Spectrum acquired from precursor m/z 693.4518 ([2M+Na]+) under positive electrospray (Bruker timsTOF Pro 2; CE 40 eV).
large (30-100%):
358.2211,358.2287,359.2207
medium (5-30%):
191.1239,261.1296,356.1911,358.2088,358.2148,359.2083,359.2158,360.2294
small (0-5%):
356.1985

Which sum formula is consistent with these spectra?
C17H29N5O2
